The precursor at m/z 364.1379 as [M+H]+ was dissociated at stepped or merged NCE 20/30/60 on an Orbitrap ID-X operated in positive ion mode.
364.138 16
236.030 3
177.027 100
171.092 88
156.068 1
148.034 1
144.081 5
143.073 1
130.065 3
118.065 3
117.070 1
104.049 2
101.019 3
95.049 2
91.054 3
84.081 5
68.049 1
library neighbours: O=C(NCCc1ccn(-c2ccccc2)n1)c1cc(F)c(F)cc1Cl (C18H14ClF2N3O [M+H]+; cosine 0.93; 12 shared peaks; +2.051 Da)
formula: C17H16F3N5O
precursor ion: C17H17F3N5O+
fragments: 177.027 C6H4F3N2O+, 171.092 C11H11N2+
smiles: Cn1cc(C(=O)NCCc2ccn(-c3ccccc3)n2)c(C(F)(F)F)n1
